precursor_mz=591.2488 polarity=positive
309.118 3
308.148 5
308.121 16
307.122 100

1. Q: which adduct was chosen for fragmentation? [2M+Na]+
2. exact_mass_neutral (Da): 284.1307
3. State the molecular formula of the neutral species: C12H20N4O2S
4. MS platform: Bruker timsTOF Pro 2
5. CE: 20 eV
